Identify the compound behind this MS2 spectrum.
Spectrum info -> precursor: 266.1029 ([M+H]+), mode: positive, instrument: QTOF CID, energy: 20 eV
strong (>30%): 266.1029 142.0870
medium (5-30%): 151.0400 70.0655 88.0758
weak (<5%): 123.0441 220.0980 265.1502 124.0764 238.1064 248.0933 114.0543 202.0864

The [M+H]+ assignment implies a neutral mass of 266.1029 - 1.0073 = 265.0956 Da.
10 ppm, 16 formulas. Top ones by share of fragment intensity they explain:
C13H15NO5 +2.3 ppm, 91%
C8H16ClN5O3 +5.5 ppm, 81%
C7H16N5O4P +6.2 ppm, 89%
Coverage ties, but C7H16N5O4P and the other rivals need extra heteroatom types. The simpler C13H15NO5 is right (+2.3 ppm; RDBE 7).
Diagnostic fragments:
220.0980 C12H14NO3+, loss of CH2O2
151.0400 C8H7O3+, loss of C5H9NO2
142.0870 C7H12NO2+, loss of C6H4O3
123.0441 C7H7O2+, loss of C6H9NO3
88.0758 C4H10NO+, loss of C9H6O4
70.0655 C4H8N+, loss of C9H8O5; pyrrolinium (proline/pyrrolidine immonium)
Substructures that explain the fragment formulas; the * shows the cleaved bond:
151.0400 *C1COc2ccc(O)cc2O1
142.0870 *CC(*)C(=O)N1CCC(O)C1
123.0441 *COc1ccc(O)cc1*
88.0758 *N1CCC(O)C1
Candidate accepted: O=C(C1COc2ccc(O)cc2O1)N1CCC(O)C1, C13H15NO5.
